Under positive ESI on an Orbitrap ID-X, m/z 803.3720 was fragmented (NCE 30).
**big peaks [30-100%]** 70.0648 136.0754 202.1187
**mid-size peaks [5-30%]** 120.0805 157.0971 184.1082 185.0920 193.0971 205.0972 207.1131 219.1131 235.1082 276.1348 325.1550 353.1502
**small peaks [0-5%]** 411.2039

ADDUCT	[M+H]+
NEUTRAL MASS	802.3650
PRECURSOR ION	C40H51N8O10+
FRAGMENTS	202.1187 C8H16N3O3+, 136.0754 C8H10NO+, 70.0648 C4H8N+
DIAGNOSTIC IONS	136.0754 = tyrosine immonium, 120.0805 = phenylalanine immonium, 70.0648 = pyrrolinium (proline/pyrrolidine immonium)
FORMULA	C40H50N8O10
RDBE	20
CLASS	Carboxylic acids and derivatives / Amino acids, peptides, and analogues
GROUPS	amide; phenol; alcohol; primary amine; benzene ring; pyrrolidine
SMILES	CC(NC(=O)C(N)Cc1ccc(O)cc1)C(=O)NC(Cc1ccccc1)C(=O)NCC(=O)NC(Cc1ccc(O)cc1)C(=O)N1CCCC1C(=O)NC(CO)C(N)=O
NAME	Dermorphin
REPORTED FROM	Agalychnis callidryas
